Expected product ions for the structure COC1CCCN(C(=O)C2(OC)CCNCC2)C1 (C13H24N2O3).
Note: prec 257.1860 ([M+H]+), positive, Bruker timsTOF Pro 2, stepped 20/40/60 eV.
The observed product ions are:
LARGE, above 30% of base peak: 116.107 257.186 128.107 114.092 85.065. MEDIUM, 5-30%: 84.081 110.060 196.134. SMALL, below 5%: 225.160 82.066 96.081 83.050 164.108.
